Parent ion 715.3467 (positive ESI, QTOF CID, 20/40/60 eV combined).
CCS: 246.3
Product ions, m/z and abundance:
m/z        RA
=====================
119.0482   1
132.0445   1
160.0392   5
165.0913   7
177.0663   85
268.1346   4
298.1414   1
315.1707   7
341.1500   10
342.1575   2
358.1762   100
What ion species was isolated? [2M+H]+. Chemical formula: C19H23N3O4. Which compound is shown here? 4-[(carbamoylamino)methyl]-N-[2-(3,4-dimethoxyphenyl)ethyl]benzamide. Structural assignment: COc1ccc(CCNC(=O)c2ccc(CNC(N)=O)cc2)cc1OC.
